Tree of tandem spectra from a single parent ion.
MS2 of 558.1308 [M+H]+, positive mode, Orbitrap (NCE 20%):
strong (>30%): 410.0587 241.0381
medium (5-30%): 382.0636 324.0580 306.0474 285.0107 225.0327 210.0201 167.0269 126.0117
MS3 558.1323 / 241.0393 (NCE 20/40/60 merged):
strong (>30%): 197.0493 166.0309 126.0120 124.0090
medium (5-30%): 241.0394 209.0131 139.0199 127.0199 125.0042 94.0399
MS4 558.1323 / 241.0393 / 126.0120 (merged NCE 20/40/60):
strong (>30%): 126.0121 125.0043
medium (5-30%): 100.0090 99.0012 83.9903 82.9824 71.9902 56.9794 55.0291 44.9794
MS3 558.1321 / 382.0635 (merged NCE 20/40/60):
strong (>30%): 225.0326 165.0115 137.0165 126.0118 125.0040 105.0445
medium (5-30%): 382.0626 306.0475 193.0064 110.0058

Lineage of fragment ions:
C21H28N5O9S2+, minus C13H19NO6S gives C8H9N4O3S+, minus C4H5NO3 gives C4H4N3S+
C21H28N5O9S2+, minus C7H12O5 gives C14H16N5O4S2+
Formula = C21H27N5O9S2
Class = Lactams / Beta lactams
Smiles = COCC1=C(C(=O)OC(C)OC(=O)OC(C)C)N2C(=O)C(NC(=O)C(=NOC)c3csc(N)n3)C2SC1
Name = cefpodoxime proxetil
